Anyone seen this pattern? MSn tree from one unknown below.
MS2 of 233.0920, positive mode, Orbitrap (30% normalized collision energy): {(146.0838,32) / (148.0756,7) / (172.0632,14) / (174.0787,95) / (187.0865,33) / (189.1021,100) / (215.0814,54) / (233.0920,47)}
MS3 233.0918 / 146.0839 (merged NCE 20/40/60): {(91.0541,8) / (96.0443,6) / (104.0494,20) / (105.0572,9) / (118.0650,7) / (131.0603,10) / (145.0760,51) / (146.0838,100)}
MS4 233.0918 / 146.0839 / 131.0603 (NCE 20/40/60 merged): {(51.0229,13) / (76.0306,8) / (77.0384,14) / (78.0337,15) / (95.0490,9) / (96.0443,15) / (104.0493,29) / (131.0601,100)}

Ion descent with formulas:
C12H13N2O3+, minus C3H3O3 gives C9H10N2+, minus CH3 gives C8H7N2+
Which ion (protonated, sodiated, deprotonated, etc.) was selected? [M+H]+. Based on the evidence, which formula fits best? C12H12N2O3. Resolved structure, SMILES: COc1ccc(-n2nc(C(=O)O)cc2C)cc1.
